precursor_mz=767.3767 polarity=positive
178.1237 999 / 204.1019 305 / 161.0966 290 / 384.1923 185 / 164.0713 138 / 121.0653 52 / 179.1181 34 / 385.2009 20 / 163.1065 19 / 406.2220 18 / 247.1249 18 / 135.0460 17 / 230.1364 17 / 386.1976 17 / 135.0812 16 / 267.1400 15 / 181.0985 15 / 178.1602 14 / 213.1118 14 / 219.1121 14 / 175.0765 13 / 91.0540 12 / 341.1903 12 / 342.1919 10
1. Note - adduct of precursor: [2M+H]+
2. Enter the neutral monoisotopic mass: 383.1845
3. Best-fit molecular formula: C21H25N3O4
4. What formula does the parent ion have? C42H51N6O8+
5. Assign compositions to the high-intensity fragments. 384.1923 C21H26N3O4+, 204.1019 C12H14NO2+, 179.1181 C10H15N2O+, 178.1237 C11H16NO+, 164.0713 C9H10NO2+, 161.0966 C11H13O+, 121.0653 C8H9O+
6. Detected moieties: amide, methoxy, urea, benzene ring, pyrrolidine
7. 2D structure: COc1ccccc1C1CCN(C(=O)NCc2cccc(OCC(N)=O)c2)C1
8. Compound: N-{[3-(carbamoylmethoxy)phenyl]methyl}-3-(2-methoxyphenyl)pyrrolidine-1-carboxamide
9. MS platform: Bruker timsTOF Pro 2
10. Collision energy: 60 eV
11. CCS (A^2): 262.8
